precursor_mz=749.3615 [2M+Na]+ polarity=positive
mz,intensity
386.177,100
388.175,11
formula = C20H29NO3S
precursor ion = C40H58N2NaO6S2+
instrument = Bruker timsTOF Pro 2
collision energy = stepped 20/40/60 eV
ccs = 271.2
